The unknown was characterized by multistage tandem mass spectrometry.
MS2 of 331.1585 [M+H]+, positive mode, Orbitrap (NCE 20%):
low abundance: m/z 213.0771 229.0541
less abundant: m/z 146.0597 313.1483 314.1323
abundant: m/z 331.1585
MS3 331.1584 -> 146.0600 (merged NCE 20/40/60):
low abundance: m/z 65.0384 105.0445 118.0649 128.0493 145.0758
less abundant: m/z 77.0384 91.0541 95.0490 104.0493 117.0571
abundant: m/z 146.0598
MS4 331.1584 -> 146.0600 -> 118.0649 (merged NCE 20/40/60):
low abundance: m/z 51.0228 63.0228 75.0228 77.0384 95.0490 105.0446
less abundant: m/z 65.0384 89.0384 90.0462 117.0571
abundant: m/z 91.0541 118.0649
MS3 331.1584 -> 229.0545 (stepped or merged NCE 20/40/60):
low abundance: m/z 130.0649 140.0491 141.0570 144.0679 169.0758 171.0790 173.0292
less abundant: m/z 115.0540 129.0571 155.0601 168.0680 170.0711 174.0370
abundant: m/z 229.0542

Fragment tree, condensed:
C17H23N4OS+ -(C6H14O)-> C11H9N4S+
Molecular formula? C17H22N4OS. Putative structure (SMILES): CCCCCCSc1nnc2c(n1)OC(C)Nc1ccccc1-2.
